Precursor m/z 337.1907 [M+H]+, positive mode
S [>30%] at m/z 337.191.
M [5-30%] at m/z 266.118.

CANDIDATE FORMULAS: C21H24N2O2 (-1.1 ppm), C15H30Cl2N4 (-4.0 ppm), C18H25FN2O3 (-4.5 ppm), C14H29FN4S2 (+4.9 ppm); 16 CHNOPSFCl formulas within 5 ppm
FORMULA: C21H24N2O2
PRECURSOR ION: C21H25N2O2+
FRAGMENTS: 266.118 C17H16NO2+
NAME: 4-isopropyl-N-[4-(1-pyrrolidinylcarbonyl)phenyl]benzamide
SMILES: c1cc(C(=O)N2CCCC2)ccc1NC(=O)c1ccc(C(C)C)cc1
INSTRUMENT: Orbitrap ID-X
COLLISION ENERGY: 20% (normalized)
